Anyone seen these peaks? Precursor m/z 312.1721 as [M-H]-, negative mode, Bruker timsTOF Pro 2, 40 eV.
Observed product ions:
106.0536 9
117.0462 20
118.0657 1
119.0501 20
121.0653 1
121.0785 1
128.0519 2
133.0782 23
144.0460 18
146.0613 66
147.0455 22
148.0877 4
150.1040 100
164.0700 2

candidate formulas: C18H23N3O2 (+1.1 ppm), C13H24ClN7 (+3.8 ppm), C14H29ClFNO3 (-8.4 ppm); 26 CHNOPSFCl formulas within 10 ppm
formula: C18H23N3O2
fragments: 150.1040 C8H12N3-; 147.0455 C9H7O2-; 146.0613 C9H8NO-; 144.0460 C9H6NO-; 133.0782 C8H9N2-; 119.0501 C8H7O-; 117.0462 C7H5N2-; 106.0536 C6H6N2-
groups: amide, methoxy, benzene ring, piperidine, imidazole
smiles: COc1ccccc1CCC(=O)N1CCCCC1c1ncc[nH]1
